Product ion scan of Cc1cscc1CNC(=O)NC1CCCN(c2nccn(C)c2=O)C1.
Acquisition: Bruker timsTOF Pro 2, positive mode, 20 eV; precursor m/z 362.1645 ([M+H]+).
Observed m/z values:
Peak m/z|Abund|ion
111.027|0.03|C6H7S+
192.114|0.10|C10H14N3O+
209.140|0.11|C10H17N4O+
235.120|1.00|C11H15N4O2+
362.166|0.14|C17H24N5O2S+
CCS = 182.5
